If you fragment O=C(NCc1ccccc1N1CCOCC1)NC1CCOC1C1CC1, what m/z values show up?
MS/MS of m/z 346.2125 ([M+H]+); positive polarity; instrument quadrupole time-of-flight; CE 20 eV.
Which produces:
**BIG PEAKS [30-100%]** 346.213 [C19H28N3O3+]; 219.113 [C12H15N2O2+]; 176.107 [C11H14NO+]
**MID-SIZE PEAKS [5-30%]** 164.107 [C10H14NO+]
Ion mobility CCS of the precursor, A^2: 183.6
